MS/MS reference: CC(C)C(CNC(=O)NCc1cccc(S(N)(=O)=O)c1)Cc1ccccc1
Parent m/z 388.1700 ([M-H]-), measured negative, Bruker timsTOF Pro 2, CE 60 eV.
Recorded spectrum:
78.973	195
79.981	768
92.050	302
105.058	205
121.078	999
169.022	301
183.024	142
185.039	424
